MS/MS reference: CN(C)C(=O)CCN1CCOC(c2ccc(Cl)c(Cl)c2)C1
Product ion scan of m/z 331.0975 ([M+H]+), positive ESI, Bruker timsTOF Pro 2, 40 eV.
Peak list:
s [>30%] at m/z 214.0182 [C10H10Cl2N+], 244.0296 [C11H12Cl2NO+].
m [5-30%] at m/z 137.0139, 137.0180, 151.0313 [C9H8Cl+], 158.9767 [C7H5Cl2+], 164.0276 [C9H7ClN+], 172.9928 [C8H7Cl2+], 179.0506.
w [<5%] at m/z 102.0467 [C8H6+], 151.0203, 178.0430 [C10H9ClN+], 186.9913, 248.0181.
